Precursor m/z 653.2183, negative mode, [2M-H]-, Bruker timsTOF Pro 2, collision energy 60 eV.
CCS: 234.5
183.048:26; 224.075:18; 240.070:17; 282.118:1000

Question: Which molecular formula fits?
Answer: C15H21NO5S
Question: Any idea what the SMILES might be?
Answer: Cc1cc(C)c(S(=O)(=O)N2CCOCC2CC(=O)O)c(C)c1
